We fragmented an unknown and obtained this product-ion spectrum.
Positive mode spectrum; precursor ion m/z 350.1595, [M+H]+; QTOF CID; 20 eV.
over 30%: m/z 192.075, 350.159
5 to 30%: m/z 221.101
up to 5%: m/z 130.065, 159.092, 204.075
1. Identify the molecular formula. C17H18F3N5
2. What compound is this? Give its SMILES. CC(NCc1nnc2n1CC(C(F)(F)F)CC2)c1ccc(C#N)cc1
